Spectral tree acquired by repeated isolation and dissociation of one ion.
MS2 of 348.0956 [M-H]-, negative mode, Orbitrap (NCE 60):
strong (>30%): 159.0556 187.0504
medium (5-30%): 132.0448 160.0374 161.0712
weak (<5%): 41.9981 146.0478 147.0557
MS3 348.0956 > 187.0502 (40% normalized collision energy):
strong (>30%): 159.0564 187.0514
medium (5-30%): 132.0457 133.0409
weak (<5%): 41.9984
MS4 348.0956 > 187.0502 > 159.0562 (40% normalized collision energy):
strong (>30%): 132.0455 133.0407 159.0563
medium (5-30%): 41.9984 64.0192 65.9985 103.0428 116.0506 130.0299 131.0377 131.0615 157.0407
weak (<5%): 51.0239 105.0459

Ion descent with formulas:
C17H13F3N3O2- -(C7H6F3N)-> C10H7N2O2- -(CO)-> C9H7N2O-
Molecular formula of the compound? C17H14F3N3O2
Canonical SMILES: Cc1cc(C)n(CC(=O)Nc2ccccc2C(F)(F)F)c(=O)c1C#N
